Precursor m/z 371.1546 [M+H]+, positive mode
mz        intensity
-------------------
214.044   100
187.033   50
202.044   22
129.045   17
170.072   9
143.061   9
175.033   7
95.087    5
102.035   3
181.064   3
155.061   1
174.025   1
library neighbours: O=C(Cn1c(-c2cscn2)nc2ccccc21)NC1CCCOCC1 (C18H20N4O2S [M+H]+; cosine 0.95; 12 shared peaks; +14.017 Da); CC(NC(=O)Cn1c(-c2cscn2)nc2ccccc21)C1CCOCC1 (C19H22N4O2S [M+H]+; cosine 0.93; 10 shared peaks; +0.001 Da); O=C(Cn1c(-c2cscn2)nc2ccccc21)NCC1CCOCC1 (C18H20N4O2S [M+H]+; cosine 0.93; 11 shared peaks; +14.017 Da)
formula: C19H22N4O2S
fragments: 214.044 C11H8N3S+, 202.044 C10H8N3S+, 170.072 C10H8N3+, 143.061 C9H7N2+, 129.045 C8H5N2+, 102.035 C7H4N+, 95.087 C7H11+
smiles: O=C(Cn1c(-c2cscn2)nc2ccccc21)NC1CCCCC1CO
instrument: Bruker timsTOF Pro 2
collision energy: 60 eV
ccs: 187.9
